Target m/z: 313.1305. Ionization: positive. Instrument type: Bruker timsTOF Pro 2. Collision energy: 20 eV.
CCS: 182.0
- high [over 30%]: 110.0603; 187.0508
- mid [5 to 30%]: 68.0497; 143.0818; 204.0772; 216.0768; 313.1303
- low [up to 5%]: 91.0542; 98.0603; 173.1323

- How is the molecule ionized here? [M+H]+
- Assign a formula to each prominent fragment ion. 216.0768 C11H10N3O2+; 204.0772 C10H10N3O2+; 187.0508 C10H7N2O2+; 110.0603 C6H8NO+; 98.0603 C5H8NO+; 68.0497 C4H6N+
- Empirical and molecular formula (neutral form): C16H16N4O3
- DBE: 11
- Substructures: amide, phenol, benzene ring, pyrazole
- Output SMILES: Cc1noc(C)c1CNC(=O)c1nn(-c2ccccc2)cc1O
